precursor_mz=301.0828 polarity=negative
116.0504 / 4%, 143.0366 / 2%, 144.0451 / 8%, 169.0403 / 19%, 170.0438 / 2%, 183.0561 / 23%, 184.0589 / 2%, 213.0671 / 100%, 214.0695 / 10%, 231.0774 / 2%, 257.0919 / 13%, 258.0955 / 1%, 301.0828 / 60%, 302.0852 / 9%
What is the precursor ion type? [M-H]-. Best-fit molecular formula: C15H14N2O5. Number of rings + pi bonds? 10. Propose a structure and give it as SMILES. O=C(O)C1CN(C(=O)c2cc(O)nc3ccccc23)CCO1. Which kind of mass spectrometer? Bruker timsTOF Pro 2. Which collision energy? 20/40/60 eV combined. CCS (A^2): 184.8.
